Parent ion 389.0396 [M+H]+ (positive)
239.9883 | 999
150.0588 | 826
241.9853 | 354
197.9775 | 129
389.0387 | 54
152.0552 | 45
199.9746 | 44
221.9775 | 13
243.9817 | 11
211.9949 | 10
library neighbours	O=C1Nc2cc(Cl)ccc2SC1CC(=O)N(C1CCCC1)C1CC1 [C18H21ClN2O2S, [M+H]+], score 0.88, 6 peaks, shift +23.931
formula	C15H17ClN2O4S2
precursor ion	C15H18ClN2O4S2+
rdbe	8
smiles	CN(C(=O)CC1Sc2ccc(Cl)cc2NC1=O)C1CCS(=O)(=O)C1
name	2-(6-chloro-3-oxo-3,4-dihydro-2H-1,4-benzothiazin-2-yl)-N-(1,1-dioxo-1lambda6-thiolan-3-yl)-N-methylacetamide
instrument	Bruker timsTOF Pro 2
collision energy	20 eV
ccs	189.8
